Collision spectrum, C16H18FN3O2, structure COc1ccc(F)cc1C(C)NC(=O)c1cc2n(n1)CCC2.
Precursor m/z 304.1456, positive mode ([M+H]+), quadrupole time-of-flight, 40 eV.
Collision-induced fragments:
strong (>30%): 103.0546 135.0556 138.0478 153.0714
medium (5-30%): 77.0389 123.0606 133.0653
weak (<5%): 109.0448 121.0455
